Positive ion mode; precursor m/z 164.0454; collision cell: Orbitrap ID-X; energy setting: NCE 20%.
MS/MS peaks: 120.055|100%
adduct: [M+H]+
formula: C7H5N3O2
name: Imidazo[1,2-a]pyrazine-8-carboxylic acid
smiles: O=C(O)c1nccn2ccnc12
